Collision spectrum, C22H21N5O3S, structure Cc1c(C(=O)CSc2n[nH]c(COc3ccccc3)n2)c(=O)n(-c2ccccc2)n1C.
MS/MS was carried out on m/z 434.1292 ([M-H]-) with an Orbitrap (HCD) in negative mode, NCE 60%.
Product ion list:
30-100%: m/z 93.0339 [C6H5O-]
5-30%: m/z 57.9751, 306.0446 [C15H8N5OS-]
0-5%: m/z 172.0634, 126.0124, 218.0385 [C10H8N3OS-]
